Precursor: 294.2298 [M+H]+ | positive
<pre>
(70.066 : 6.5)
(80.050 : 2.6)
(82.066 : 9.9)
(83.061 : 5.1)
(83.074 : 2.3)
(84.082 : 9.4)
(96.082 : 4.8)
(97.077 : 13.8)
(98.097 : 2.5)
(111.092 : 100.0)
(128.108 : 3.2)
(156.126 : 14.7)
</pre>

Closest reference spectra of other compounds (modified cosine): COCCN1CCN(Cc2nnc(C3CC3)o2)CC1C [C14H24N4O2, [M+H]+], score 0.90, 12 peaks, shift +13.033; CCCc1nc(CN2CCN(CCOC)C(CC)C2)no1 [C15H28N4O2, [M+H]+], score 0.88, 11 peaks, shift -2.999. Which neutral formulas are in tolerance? C12H28FN5O2 (-0.6 ppm), C14H32ClN3O (-3.0 ppm), C15H27N5O (+3.3 ppm); 6 CHNOPSFCl formulas within 10 ppm. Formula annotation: C15H27N5O. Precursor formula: C15H28N5O+. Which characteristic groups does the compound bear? methoxy, tertiary amine, piperazine. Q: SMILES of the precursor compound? COCCN1CCN(Cc2nnc3n2CCCC3)CC1C. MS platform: Bruker timsTOF Pro 2. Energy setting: 60 eV. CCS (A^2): 169.1.
